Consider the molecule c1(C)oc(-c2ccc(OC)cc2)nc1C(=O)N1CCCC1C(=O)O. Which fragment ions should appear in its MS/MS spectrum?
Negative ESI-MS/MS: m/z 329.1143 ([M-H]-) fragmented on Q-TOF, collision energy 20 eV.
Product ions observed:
146.038 3
161.060 4
177.067 5
201.043 11
216.066 12
270.101 62
285.125 31
287.104 10
311.103 4
329.115 100
